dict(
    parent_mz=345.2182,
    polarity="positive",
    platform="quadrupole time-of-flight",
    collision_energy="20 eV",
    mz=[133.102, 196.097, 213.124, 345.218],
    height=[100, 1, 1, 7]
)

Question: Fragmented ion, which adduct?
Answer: [M+H]+
Question: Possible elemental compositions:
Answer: C18H33O4P (-2.1 ppm), C11H30FN6O3P (+2.4 ppm), C20H28N2O3 (+2.7 ppm), C14H30F2N2O5 (-3.9 ppm); 27 CHNOPSFCl formulas within 10 ppm
Question: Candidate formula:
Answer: C20H28N2O3
Question: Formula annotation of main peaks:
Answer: 133.102 C10H13+
Question: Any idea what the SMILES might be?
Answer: Cc1cc(C)c(CNC(CO)CNC(=O)c2cc(C)oc2C)c(C)c1
